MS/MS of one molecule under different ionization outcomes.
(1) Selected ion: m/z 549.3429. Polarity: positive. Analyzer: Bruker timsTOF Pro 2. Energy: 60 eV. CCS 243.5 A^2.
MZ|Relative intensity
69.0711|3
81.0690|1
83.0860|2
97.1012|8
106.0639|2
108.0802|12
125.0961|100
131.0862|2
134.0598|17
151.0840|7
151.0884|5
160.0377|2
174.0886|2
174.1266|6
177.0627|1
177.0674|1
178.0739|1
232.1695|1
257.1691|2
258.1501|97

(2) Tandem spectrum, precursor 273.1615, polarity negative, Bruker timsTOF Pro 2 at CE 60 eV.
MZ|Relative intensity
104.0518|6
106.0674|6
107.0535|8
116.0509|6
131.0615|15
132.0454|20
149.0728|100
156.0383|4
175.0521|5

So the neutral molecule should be 274.1678 from 549.3429 as [2M+H]+; 274.1688 from 273.1615 as [M-H]-.
{"formula": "C16H22N2O2", "fragments": "from the [2M+H]+ precursor, 258.1501 C16H20NO2+, 134.0598 C8H8NO+, 125.0961 C8H13O+, 108.0802 C7H10N+, 97.1012 C7H13+", "name": "4-methyl-3-(2,2,3,3-tetramethylcyclopropaneamido)benzamide", "smiles": "Cc1ccc(C(N)=O)cc1NC(=O)C1C(C)(C)C1(C)C"}
